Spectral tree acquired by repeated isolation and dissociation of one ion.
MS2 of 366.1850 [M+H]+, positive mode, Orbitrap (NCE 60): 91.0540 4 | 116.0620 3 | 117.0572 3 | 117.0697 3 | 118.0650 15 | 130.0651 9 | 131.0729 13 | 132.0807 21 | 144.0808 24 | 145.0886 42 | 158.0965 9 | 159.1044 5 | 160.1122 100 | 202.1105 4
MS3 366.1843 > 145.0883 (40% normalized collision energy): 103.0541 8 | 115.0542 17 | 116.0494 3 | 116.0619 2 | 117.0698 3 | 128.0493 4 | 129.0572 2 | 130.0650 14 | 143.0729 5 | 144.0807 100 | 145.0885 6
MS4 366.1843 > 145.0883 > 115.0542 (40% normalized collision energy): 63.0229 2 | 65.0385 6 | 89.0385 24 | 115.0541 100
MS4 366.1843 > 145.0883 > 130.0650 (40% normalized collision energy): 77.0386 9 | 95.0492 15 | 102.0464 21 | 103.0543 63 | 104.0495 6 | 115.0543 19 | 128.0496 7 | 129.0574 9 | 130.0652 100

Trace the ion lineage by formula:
C18H28N3O3S+ -(C8H17N2O3S)-> C10H11N+ -(CH4N)-> C9H7+
C18H28N3O3S+ -(C8H17N2O3S)-> C10H11N+ -(CH3)-> C9H8N+
Formula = C18H27N3O3S
Smiles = CN(C)c1ccc(C2(C(=O)NCCN3CCS(=O)(=O)CC3)CC2)cc1
